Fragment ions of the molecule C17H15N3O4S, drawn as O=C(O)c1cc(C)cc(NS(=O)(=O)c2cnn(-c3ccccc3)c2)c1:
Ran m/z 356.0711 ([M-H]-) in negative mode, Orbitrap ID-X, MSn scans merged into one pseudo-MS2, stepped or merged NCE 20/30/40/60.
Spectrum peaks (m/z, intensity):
143.0612 999 C9H7N2-
356.0706 822 C17H14N3O4S-
92.0506 765 C6H6N-
141.0456 733 C9H5N2-
221.1084 245
50.0034 212 C3N-
104.0506 122 C7H6N-
65.0145 107 C3HN2-
312.0810 106 C16H14N3O2S-
148.0398 93 C8H6NO2-
103.0428 56 C7H5N-
116.0504 47 C8H6N-
64.0192 33
237.1028 31
64.0066 26 C3N2-
105.0580 21 C7H7N-
